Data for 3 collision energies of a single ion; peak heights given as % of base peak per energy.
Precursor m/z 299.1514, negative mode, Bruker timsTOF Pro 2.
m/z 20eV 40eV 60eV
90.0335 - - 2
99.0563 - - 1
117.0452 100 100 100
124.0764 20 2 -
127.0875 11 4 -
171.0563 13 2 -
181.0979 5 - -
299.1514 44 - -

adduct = [M-H]-
formula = C16H20N4O2
smiles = CNC(=O)C1CCCN1CCC(=O)Nc1ccccc1C#N
